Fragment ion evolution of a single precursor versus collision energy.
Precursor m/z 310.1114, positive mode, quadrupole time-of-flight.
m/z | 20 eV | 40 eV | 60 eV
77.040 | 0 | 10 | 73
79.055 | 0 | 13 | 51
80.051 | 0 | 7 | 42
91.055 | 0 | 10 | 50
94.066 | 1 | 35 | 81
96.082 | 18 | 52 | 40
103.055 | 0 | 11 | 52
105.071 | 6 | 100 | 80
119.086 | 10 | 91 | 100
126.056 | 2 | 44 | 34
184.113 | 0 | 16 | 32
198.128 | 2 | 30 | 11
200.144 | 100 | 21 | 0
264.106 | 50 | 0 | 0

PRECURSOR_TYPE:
[M+H]+
Give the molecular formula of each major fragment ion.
264.106 C14H18NO2S+, 126.056 C6H8NO2+, 105.071 C8H9+, 103.055 C8H7+, 96.082 C6H10N+, 94.066 C6H8N+, 91.055 C7H7+, 79.055 C6H7+
Formula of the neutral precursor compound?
C15H19NO4S
Predicted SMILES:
c1(C)ccc(S(=O)(=O)N2CCCC3CC32C(=O)O)c(C)c1
